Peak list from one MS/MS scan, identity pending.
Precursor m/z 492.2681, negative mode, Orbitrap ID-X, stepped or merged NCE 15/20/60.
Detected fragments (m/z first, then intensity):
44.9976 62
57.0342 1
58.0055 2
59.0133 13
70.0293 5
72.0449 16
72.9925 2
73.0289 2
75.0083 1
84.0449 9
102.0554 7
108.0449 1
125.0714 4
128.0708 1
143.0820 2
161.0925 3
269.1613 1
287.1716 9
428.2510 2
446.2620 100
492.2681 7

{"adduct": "[M+HCOO]-", "neutral_mass": "447.2693", "precursor_ion": "C20H38N5O9-", "fragments": "446.2620 C19H36N5O7-; 72.0449 C3H6NO-; 44.9976 CHO2-", "neutral_losses": "CH2O2 (formic acid from the adduct) to 446.2620", "diagnostic_ions": "59.0133 = acetate or sugar cross-ring ion", "formula": "C19H37N5O7", "rdbe": "4", "class": "Organic oxygen compounds > Organooxygen compounds > Carbohydrates and carbohydrate conjugates", "np_class": "Carbohydrates / Polyols / Amino cyclitols", "groups": "alcohol, primary amine, secondary amine", "smiles": "O1CC(C)(O)C(NC)C(O)C1OC1C(N)CC(N)C(OC2OC(CN)=CCC2N)C1O", "name": "sisomicin"}
